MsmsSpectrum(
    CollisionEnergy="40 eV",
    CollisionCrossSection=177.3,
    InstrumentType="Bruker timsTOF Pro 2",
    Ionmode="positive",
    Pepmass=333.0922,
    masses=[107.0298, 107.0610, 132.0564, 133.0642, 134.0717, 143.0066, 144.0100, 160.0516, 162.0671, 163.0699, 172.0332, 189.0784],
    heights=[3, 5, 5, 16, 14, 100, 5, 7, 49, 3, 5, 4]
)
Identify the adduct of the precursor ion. [M+H]+
Formulas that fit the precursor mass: C10H22Cl2N4O2S (+2.6 ppm), C16H14ClFN4O (+2.7 ppm), C11H14ClF5N4 (+6.6 ppm), C13H14F2N2O6 (+8.8 ppm), C15H22Cl2N2S (-9.5 ppm); 87 CHNOPSFCl formulas within 10 ppm
Best-fit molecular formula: C16H14ClFN4O
Predicted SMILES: CN(Cc1ccc(Cl)c(F)c1)C(=O)c1cnc2c(cnn2C)c1
